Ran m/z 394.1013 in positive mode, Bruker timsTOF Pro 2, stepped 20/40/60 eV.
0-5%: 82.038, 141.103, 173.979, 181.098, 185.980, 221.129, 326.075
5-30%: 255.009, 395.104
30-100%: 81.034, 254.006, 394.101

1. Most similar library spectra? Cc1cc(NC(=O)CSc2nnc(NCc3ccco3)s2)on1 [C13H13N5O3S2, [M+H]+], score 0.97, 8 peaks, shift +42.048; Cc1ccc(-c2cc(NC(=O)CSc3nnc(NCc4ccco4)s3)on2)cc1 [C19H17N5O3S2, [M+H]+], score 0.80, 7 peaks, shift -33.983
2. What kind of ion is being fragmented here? [M+H]+
3. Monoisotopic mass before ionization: 393.0929
4. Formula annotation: C16H19N5O3S2
5. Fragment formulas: 254.006 C9H8N3O2S2+; 181.098 C9H13N2O2+; 141.103 C7H13N2O+; 81.034 C5H5O+
6. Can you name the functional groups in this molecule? amide, thioether, furan
7. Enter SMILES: s1c(NCc2ccco2)nnc1SCC(=O)Nc1cc(C(C)(C)C)no1
